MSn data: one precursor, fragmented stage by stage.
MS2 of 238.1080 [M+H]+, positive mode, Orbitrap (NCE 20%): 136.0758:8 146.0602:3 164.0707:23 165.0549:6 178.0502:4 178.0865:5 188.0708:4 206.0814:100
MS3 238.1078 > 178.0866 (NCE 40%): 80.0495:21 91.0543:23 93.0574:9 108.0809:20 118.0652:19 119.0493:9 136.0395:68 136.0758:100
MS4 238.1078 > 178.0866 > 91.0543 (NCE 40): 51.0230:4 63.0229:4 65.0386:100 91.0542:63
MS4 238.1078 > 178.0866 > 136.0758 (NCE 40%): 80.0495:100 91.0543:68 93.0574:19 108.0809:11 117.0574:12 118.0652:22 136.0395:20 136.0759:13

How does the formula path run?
C12H16NO4+ -(C2H4O2)-> C10H12NO2+ -(C3H5NO2)-> C7H7+
C12H16NO4+ -(C2H4O2)-> C10H12NO2+ -(C2H2O)-> C8H10NO+
Give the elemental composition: C12H15NO4
Record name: Ethopabate
Annotated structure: CCOc1cc(NC(C)=O)ccc1C(=O)OC
